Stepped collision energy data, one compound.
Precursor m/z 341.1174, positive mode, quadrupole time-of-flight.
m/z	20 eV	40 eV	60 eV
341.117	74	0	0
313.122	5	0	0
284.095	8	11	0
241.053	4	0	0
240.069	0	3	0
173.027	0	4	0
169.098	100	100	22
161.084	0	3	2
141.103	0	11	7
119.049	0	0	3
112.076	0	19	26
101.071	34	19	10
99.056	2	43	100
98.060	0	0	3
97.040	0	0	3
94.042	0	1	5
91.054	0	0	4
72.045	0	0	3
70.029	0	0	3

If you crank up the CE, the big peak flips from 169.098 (C8H13N2O2+) to 99.056 (C4H7N2O+).
{"adduct": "[M+H]+", "fragments": "284.095 C13H18NO4S+; 169.098 C8H13N2O2+; 141.103 C7H13N2O+; 112.076 C6H10NO+; 101.071 C4H9N2O+; 99.056 C4H7N2O+", "formula": "C15H20N2O5S", "smiles": "CS(=O)(=O)c1ccc(OCCCC(=O)N2CCNC(=O)C2)cc1", "name": "4-[4-(4-methanesulfonylphenoxy)butanoyl]piperazin-2-one"}
